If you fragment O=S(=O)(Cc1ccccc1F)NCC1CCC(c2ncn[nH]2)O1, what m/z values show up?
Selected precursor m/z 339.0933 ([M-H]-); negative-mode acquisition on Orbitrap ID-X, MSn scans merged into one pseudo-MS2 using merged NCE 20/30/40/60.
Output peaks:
167.0937  100 (C7H11N4O-); 108.0568  95 (C5H6N3-); 339.0931  16 (C14H16FN4O3S-); 41.0144  10; 66.0349  10 (C4H4N-); 68.0254  5 (C2H2N3-); 107.0491  5 (C5H5N3-); 63.9623  4 (O2S-); 120.0457  4; 92.0506  4; 168.0125  4 (C7H6NO2S-); 255.1251  3; 82.0411  3 (C3H4N3-); 94.0411  3 (C4H4N3-); 81.0333  3 (C3H3N3-)
